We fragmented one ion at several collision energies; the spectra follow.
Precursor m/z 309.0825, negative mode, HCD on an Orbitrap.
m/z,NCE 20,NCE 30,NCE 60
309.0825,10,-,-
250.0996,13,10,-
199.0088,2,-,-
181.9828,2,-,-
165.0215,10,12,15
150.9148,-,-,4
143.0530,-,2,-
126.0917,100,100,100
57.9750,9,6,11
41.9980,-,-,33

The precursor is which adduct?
[M-H]-
Annotate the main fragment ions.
126.0917 C7H12NO-, 57.9750 CNS-, 41.9980 CNO-
Determine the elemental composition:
C15H19ClN2OS
SMILES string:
C(=O)(NC(=S)Nc1ccc(C)c(Cl)c1)C1CCCCC1
